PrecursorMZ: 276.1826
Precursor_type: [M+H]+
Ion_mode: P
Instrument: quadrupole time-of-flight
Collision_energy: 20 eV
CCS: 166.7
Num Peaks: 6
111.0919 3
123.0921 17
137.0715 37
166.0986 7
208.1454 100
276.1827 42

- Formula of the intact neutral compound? C14H21N5O
- Propose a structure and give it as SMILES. CCn1nc(C)cc1C(=O)NCC(C)Cn1cccn1
